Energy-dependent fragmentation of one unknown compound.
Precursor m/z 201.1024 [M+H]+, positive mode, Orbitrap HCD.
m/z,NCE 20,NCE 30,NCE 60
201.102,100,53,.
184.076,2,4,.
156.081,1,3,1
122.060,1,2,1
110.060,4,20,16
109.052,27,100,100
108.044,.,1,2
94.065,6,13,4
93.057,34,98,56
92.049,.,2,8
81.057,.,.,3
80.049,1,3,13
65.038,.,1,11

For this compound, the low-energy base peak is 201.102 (C12H13N2O+) and the high-energy base peak is 109.052 (C6H7NO+).
Q: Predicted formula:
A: C12H12N2O
Q: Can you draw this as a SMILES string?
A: Oc1ccccc1NCc1ccccn1
